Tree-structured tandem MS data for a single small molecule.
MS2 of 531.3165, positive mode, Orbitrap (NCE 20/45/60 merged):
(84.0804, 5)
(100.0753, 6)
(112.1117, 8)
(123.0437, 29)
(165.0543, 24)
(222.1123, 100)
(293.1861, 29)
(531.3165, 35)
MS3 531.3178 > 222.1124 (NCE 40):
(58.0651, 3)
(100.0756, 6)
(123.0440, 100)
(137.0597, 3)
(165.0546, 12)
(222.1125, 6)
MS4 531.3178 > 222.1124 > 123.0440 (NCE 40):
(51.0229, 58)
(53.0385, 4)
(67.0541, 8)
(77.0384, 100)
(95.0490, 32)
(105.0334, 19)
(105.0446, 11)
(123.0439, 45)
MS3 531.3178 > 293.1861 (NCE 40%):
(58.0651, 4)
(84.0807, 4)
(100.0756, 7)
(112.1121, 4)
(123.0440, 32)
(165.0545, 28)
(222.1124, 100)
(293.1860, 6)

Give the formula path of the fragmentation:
C28H43N4O6+ -(C16H27N3O3)-> C12H16NO3+ -(C5H9NO)-> C7H7O2+
C28H43N4O6+ -(C12H18N2O3)-> C16H25N2O3+
{"adduct": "[M+H]+", "formula": "C28H42N4O6", "np_class": "Alkaloids; Ornithine alkaloids", "smiles": "NCCCN(CCCCNCCCNC(=O)CCc1ccc(O)c(O)c1)C(=O)CCc1ccc(O)c(O)c1", "name": "Kukoamine B"}
